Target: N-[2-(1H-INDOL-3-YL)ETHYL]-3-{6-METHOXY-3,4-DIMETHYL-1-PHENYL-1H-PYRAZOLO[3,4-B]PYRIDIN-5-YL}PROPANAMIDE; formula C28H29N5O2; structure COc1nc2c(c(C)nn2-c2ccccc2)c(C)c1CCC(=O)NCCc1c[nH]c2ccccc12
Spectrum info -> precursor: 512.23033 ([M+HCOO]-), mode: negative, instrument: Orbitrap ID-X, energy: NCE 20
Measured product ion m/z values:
tall (>30%): 291.12408 [C17H15N4O-] / 434.19760 [C27H24N5O-] / 466.22406 [C28H28N5O2-] | medium (5-30%): 44.99762
